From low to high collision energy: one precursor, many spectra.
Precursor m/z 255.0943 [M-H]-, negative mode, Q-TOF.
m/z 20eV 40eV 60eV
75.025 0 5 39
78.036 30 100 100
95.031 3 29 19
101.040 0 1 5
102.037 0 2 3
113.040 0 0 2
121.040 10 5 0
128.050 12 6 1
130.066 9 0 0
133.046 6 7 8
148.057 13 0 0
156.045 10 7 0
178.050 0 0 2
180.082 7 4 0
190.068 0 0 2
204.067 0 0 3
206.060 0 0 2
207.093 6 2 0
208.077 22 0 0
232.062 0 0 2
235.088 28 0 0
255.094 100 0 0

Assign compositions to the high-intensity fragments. 235.088 C15H11N2O-, 208.077 C14H10NO-, 156.045 C10H6NO-, 148.057 C9H7FN-, 128.050 C9H6N-, 95.031 C6H4F-. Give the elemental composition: C15H13FN2O. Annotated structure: O=C(NC1CC1c1ccccc1F)c1ccncc1.
